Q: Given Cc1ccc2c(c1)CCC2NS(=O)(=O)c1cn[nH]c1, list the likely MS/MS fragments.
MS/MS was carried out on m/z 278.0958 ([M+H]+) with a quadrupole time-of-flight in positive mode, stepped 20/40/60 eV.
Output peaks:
69.045: 61 C3H5N2+
79.980: 89 H2NO2S+
91.055: 58 C7H7+
115.055: 38 C9H7+
116.062: 48 C9H8+
130.992: 28 C3H3N2O2S+
131.086: 303 C10H11+
148.018: 1000
Collision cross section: 165.4
